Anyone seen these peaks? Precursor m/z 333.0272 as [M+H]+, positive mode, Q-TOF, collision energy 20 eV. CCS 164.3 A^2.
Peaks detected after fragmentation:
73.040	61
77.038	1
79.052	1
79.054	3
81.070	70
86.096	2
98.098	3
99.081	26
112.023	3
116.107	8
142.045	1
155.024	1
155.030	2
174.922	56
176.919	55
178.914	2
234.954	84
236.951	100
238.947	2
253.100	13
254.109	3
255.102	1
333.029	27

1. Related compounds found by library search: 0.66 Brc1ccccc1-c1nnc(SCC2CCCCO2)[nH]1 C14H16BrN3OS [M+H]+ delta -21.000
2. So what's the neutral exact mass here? 332.0194
3. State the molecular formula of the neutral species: C12H17BrN2O2S
4. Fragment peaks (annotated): 254.109 C12H18N2O2S+, 253.100 C12H17N2O2S+, 234.954 C6H8BrN2OS+, 174.922 C5H4BrS+, 116.107 C6H14NO+, 99.081 C6H11O+, 81.070 C6H9+, 73.040 C2H5N2O+
5. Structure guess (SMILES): C1CC1C(C)(CO)NC(=O)NCc1ccc(Br)s1
